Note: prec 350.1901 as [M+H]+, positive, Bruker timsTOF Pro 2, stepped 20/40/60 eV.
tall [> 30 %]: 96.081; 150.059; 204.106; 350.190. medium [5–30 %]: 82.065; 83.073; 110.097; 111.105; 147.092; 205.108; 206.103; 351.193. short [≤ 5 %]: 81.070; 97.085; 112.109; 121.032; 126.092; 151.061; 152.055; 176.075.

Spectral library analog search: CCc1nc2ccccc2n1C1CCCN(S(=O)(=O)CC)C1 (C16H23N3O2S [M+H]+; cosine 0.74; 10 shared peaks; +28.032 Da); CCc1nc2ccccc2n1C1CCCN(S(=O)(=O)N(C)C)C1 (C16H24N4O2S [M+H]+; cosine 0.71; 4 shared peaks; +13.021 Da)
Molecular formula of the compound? C18H27N3O2S
Present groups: sulfone, tertiary amine, benzene ring, piperidine, imidazole
Suggested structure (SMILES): n1c(CC)n(C2CCN(CCS(=O)(=O)CC)CC2)c2ccccc12
